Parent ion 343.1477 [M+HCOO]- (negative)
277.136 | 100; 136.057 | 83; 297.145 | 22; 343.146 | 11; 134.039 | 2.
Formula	C15H20F2N2O2
Groups	alcohol, urea, benzene ring
Smiles	O=C(NCc1ccc(C(F)F)cc1)NCC1CCC(O)C1
Instrument	Bruker timsTOF Pro 2
Collision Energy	stepped 20/40/60 eV
Ccs	181.7
